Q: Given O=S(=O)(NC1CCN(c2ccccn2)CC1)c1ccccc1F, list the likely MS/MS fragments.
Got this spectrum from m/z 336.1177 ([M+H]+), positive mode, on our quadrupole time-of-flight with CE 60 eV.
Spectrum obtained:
big peaks [30-100%]: 78.0339, 107.0608, 133.0766. mid-size peaks [5-30%]: 80.0495, 116.0497, 119.0609, 132.0685, 145.0765. small peaks [0-5%]: 82.0649, 94.0521, 95.0606, 105.0444, 106.0652, 117.0565, 118.0531, 121.0765, 131.0596, 159.0921, 161.1077.
